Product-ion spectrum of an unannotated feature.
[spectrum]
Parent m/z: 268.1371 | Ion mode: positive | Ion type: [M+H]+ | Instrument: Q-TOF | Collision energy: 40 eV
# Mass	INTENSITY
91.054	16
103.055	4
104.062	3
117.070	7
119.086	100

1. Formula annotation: C14H21NO2S
2. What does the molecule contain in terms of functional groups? sulfone, tertiary amine, benzene ring
3. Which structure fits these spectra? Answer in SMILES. CN(Cc1cc(C)ccc1C)C1CCS(=O)(=O)C1
4. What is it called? 3-{[(2,5-dimethylphenyl)methyl](methyl)amino}-1lambda6-thiolane-1,1-dione
